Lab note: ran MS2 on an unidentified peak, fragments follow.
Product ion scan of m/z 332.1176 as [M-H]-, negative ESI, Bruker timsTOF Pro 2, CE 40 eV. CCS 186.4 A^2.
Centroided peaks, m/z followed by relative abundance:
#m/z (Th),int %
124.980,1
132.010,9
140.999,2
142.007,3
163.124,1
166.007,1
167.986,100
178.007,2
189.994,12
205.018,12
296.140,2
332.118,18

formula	C17H20ClN3O2
smiles	Cn1cc(C(=O)Nc2ccc(Cl)cc2O)c(C2CCCCC2)n1
